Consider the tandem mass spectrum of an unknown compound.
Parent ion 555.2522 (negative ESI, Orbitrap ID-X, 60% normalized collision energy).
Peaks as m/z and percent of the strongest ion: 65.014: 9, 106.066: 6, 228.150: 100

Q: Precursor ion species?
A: [M-H]-
Q: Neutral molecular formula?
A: C31H33FN6O3
Q: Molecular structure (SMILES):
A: c1cc(-n2nc(C(C)(C)C)cc2NC(=O)NCc2cc(F)ccc2Oc2ccc3c(cnn3CCO)c2)ccc1C
Q: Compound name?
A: Pexmetinib
